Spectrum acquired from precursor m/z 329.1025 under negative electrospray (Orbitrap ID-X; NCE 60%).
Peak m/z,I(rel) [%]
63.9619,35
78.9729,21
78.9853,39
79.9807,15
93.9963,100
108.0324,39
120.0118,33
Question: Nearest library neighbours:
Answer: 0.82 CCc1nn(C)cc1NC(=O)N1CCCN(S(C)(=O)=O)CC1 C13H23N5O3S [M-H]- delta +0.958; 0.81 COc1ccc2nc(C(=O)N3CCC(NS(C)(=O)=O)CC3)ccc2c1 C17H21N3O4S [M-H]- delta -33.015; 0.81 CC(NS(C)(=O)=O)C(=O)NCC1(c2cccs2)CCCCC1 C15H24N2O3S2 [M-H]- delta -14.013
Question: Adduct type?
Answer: [M+Cl]-
Question: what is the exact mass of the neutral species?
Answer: 294.1328
Question: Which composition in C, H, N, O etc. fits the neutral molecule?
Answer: C13H18N4O4
Question: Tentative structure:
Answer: COc1ccc(NC(=O)NCC(=O)N2CCOCC2)cn1
